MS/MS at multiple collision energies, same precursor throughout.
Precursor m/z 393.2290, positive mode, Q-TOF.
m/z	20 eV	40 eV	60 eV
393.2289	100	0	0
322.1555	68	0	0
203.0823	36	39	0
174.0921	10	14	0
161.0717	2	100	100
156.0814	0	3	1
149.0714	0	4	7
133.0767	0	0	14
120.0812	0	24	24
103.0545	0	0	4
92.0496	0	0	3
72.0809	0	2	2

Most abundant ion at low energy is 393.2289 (C23H29N4O2+); at high energy it is 161.0717 (C9H9N2O+).
Precursor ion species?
[M+H]+
Which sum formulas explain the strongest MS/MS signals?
322.1555 C19H20N3O2+, 203.0823 C11H11N2O2+, 174.0921 C11H12NO+, 161.0717 C9H9N2O+, 133.0767 C8H9N2+, 120.0812 C8H10N+
From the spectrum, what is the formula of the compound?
C23H28N4O2
Structure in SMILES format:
Cn1c(=O)n(CCC(=O)NCC(c2ccccc2)N2CCCC2)c2ccccc21
Name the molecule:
3-(3-methyl-2-oxo-2,3-dihydro-1H-1,3-benzodiazol-1-yl)-N-[2-phenyl-2-(pyrrolidin-1-yl)ethyl]propanamide
